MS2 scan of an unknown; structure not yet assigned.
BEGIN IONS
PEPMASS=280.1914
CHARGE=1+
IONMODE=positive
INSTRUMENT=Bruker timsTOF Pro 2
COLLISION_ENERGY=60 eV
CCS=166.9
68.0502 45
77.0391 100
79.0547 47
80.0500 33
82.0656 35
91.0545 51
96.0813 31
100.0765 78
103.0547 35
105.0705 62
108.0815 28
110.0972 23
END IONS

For [M+H]+ the neutral molecule weighs 280.1914 - 1.0073 = 279.1841.
Against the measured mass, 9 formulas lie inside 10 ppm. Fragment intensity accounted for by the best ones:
C9H25N7OS 0.0 ppm, 37%
C16H25NO3 +2.4 ppm, 100%
C10H26N5O2P +6.1 ppm, 37%
C14H22FN5 -6.4 ppm, 86%
C9H22FN7O2 +8.0 ppm, 37%
The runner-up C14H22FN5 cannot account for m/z 100.0765, which C16H25NO3 explains as C5H10NO+.
Assigned: C16H25NO3; ppm error +2.4; rings + double bonds 5.
Product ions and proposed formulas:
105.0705 C8H9+, loss of C8H17NO3
103.0547 C8H7+, loss of C8H19NO3
100.0765 C5H10NO+, loss of C11H16O2
91.0545 C7H7+, loss of C9H19NO3
82.0656 C5H8N+, loss of C11H18O3
80.0500 C5H6N+, loss of C11H20O3
79.0547 C6H7+, loss of C10H19NO3
77.0391 C6H5+, loss of C10H21NO3; phenyl
68.0502 C4H6N+, loss of C12H20O3
Output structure COC1CC(CO)N(CCOc2cc(C)ccc2C)C1, formula C16H25NO3.
